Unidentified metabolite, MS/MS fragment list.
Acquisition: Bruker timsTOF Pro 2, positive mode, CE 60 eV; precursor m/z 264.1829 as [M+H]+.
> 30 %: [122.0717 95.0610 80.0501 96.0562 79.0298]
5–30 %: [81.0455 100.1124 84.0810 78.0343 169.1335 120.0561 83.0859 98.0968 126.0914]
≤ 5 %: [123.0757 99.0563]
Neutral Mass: 263.1746
Precursor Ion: C13H22N5O+
Fragments: 122.0717 C6H8N3+, 95.0610 C5H7N2+, 80.0501 C5H6N+
Diagnostic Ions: 84.0810 = tetrahydropyridinium (piperidine type)
Formula: C13H21N5O
Rdbe: 6
Groups: urea, piperidine, pyrimidine
Smiles: CC1CCCN(C(=O)NCCNc2ncccn2)C1
